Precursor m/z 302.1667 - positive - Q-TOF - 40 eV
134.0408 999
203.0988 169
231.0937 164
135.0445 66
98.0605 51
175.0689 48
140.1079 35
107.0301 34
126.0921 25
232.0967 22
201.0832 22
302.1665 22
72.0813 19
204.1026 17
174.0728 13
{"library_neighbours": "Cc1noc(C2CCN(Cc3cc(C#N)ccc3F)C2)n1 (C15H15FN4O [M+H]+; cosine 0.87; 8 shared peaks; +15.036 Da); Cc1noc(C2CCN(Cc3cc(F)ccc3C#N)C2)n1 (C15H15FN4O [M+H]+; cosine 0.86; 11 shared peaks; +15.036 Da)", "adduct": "[M+H]+", "neutral_mass": "301.1590", "formula": "C17H20FN3O", "smiles": "N#Cc1cc(F)ccc1CN1CCC(C(=O)N2CCCC2)C1", "name": "5-fluoro-2-{[3-(pyrrolidine-1-carbonyl)pyrrolidin-1-yl]methyl}benzonitrile"}
